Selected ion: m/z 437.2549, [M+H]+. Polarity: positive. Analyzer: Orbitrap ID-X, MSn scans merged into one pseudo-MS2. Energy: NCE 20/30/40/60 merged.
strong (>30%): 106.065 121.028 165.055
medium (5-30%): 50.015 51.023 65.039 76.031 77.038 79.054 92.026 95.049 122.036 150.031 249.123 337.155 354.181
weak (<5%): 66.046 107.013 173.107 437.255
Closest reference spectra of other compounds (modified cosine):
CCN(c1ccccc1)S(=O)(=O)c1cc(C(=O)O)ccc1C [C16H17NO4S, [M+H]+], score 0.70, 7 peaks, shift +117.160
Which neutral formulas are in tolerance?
C25H32N4O3 (+0.4 ppm), C17H33F5N4O3 (+0.8 ppm), C20H41ClN4S2 (+3.5 ppm); 42 CHNOPSFCl formulas within 5 ppm
What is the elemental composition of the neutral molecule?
C25H32N4O3
Major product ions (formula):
249.123 C13H17N2O3+; 165.055 C9H9O3+; 122.036 C7H6O2+; 121.028 C7H5O2+; 106.065 C7H8N+; 79.054 C6H7+; 77.038 C6H5+; 65.039 C5H5+
Diagnostic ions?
77.038 = phenyl
Top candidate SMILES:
COc1cccc(C(=O)N2CCC3(C2)NCc2ccccc2N=C3NC(C)(C)C)c1OC
